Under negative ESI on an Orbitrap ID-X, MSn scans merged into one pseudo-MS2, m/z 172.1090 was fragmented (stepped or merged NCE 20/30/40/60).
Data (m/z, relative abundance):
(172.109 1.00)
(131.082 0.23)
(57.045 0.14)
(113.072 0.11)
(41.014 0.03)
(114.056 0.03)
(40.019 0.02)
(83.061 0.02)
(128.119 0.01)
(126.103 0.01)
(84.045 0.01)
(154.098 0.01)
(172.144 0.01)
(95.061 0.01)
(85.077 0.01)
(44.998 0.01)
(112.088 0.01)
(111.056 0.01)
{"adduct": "[M-H]-", "candidate_formulas": "C7H15N3O2 (-0.9 ppm)", "formula": "C7H15N3O2", "fragments": "113.072 C5H9N2O-; 57.045 C2H5N2-", "smiles": "CC(N)=NCCCC(N)C(=O)O", "name": "N5-(1-Iminoethyl)ornithine"}
